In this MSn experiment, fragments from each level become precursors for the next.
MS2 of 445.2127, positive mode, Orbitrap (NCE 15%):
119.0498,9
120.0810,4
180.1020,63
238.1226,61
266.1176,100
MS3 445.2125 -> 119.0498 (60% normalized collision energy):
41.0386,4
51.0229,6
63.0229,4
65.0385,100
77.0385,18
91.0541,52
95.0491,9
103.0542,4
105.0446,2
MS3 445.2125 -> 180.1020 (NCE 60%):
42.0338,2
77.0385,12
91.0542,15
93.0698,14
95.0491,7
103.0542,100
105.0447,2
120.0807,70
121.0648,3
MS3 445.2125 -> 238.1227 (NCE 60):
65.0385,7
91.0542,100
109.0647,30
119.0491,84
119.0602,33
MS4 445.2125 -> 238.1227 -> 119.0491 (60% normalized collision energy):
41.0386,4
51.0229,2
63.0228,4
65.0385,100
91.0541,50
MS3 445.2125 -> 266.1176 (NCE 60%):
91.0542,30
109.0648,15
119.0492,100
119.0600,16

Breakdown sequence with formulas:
C27H29N2O4+ -(C19H22N2O3)-> C8H7O+
C27H29N2O4+ -(C17H15NO2)-> C10H14NO2+
C27H29N2O4+ -(C11H13NO3)-> C16H16NO+ -(C8H9N)-> C8H7O+
C27H29N2O4+ -(C10H13NO2)-> C17H16NO2+
ADDUCT	[M+H]+
FORMULA	C27H28N2O4
SMILES	Cc1ccc(C(=O)NC(Cc2ccccc2)C(=O)NC(Cc2ccccc2)C(=O)OC)cc1
